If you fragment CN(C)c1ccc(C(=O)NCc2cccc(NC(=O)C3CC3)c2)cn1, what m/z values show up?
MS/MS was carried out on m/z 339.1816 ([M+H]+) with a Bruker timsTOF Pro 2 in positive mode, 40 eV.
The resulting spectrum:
91.055:4
94.066:5
106.066:12
121.077:3
123.092:10
129.070:6
130.068:3
131.076:16
132.045:20
132.082:12
146.061:29
146.097:18
149.072:100
156.081:4
159.069:3
174.092:28
